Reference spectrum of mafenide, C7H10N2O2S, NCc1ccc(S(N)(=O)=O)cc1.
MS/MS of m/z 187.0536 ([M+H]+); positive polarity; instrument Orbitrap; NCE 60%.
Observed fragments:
Dominant, over 30% | 62.018	62.990	106.065 [C7H8N+]
Intermediate, 5 to 30% | 46.995	61.010	63.985 [H2NOS+]	79.054 [C6H7+]	107.049
